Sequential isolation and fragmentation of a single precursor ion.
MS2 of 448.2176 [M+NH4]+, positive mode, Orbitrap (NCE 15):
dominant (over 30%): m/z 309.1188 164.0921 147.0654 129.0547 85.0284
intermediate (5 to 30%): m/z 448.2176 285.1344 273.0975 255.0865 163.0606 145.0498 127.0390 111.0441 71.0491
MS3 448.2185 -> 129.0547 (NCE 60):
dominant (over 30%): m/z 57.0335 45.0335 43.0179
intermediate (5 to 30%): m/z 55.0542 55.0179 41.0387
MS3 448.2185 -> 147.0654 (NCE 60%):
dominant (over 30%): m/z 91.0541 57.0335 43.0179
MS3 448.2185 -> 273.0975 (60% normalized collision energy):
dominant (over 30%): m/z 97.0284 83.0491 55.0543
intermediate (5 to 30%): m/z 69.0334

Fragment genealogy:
C20H34NO10+ -(C14H25NO7)-> C6H9O3+
C20H34NO10+ -(C14H23NO6)-> C6H11O4+
C20H34NO10+ -(C8H17NO3)-> C12H17O7+
- Assigned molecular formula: C20H30O10
- Compound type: Organic oxygen compounds > Organooxygen compounds > Carbohydrates and carbohydrate conjugates
- Predicted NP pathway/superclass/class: Shikimates and Phenylpropanoids > Phenylethanoids (C6-C2)
- Translate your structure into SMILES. CC1OC(OCC2OC(OCCc3ccccc3)C(O)C(O)C2O)C(O)C(O)C1O
- Common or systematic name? 2-Phenylethyl D-rutinoside
